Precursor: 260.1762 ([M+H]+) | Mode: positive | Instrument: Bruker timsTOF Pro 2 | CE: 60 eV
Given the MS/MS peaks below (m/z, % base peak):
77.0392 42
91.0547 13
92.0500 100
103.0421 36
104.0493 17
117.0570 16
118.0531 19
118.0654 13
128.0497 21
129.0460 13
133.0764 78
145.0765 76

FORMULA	C15H21N3O
GROUPS	secondary amine, benzene ring, imidazole
SMILES	CC(NCc1nc2ccccc2n1C)C1CCCO1
